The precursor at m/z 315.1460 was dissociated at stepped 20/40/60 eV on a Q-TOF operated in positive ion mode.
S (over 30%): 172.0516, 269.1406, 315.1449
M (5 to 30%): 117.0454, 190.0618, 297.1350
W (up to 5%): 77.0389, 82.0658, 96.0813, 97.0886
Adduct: [M+H]+
Formula: C16H18N4O3
Smiles: CC1(C(=O)O)CCCN(C(=O)c2ncn(-c3ccccc3)n2)C1
